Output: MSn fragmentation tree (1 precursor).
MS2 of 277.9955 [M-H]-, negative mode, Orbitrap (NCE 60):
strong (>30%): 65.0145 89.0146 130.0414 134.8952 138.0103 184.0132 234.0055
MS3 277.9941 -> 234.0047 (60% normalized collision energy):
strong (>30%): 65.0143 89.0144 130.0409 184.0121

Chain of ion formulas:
C9H4ClF3N3O2- -(CO2)-> C8H4ClF3N3-
Formula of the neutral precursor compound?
C9H5ClF3N3O2
Inferred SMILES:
Clc1c(C(=O)O)nn2c(C(F)(F)F)cc(C)nc12
